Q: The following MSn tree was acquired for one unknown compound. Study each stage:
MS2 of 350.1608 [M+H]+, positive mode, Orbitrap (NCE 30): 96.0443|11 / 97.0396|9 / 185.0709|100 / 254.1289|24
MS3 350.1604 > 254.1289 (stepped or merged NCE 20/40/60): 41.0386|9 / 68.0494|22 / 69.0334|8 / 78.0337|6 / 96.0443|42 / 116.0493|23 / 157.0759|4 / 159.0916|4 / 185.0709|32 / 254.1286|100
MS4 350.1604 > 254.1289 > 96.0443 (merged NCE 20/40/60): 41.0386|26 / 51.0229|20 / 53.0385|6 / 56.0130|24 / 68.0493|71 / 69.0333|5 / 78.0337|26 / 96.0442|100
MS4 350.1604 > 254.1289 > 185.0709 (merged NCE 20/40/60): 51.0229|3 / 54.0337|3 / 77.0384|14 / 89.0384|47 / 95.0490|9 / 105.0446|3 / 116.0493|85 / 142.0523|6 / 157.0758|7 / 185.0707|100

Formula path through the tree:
C19H20N5O2+ -(C4H4N2O)-> C15H16N3O+ -(C10H10N2)-> C5H6NO+
C19H20N5O2+ -(C4H4N2O)-> C15H16N3O+ -(C4H7N)-> C11H9N2O+
Deduce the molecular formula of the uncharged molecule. C19H19N5O2. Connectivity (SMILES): Cn1nc(-c2ccccc2)cc1C(=O)N1CCC(Oc2ccncn2)C1.
